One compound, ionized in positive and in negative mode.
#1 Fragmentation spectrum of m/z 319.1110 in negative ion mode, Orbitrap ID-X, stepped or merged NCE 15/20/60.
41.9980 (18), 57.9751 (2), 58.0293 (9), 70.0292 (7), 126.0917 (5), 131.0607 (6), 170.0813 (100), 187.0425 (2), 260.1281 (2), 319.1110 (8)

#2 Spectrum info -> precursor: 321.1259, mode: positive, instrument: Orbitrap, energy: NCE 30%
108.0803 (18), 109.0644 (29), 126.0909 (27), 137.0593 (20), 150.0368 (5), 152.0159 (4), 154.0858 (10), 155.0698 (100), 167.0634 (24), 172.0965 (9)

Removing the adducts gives 320.1183 from 319.1110 as [M-H]-, 320.1186 from 321.1259 as [M+H]+.
FORMULA: C16H20N2O3S
FRAGMENTS: from the [M+H]+ precursor, 167.0634 C8H11N2S+, 155.0698 C8H11O3+, 137.0593 C8H9O2+, 126.0909 C7H12NO+, 109.0644 C7H9O+
SMILES: Cc1cccc(NC(=S)NC(=O)CC2CC(C)(C)OC2=O)c1
